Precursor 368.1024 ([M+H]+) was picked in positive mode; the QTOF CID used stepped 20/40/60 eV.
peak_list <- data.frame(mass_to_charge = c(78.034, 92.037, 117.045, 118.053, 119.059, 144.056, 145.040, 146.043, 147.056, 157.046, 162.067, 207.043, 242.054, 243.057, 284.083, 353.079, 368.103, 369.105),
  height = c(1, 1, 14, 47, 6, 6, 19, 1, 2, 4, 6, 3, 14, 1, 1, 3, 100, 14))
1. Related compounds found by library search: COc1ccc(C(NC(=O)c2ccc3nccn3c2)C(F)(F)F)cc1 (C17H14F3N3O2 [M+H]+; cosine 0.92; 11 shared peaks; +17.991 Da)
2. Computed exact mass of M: 367.0944
3. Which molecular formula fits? C17H13F4N3O2
4. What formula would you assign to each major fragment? 353.079 C16H11F4N3O2+; 242.054 C10H7F3N3O+; 162.067 C8H8N3O+; 145.040 C8H5N2O+; 144.056 C8H6N3+; 118.053 C7H6N2+; 117.045 C7H5N2+
5. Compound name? N-[(1R)-2,2,2-trifluoro-1-(3-fluoro-4-methoxyphenyl)ethyl]imidazo[1,2-a]pyridine-6-carboxamide
6. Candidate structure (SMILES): COc1ccc(C(NC(=O)c2ccc3nccn3c2)C(F)(F)F)cc1F
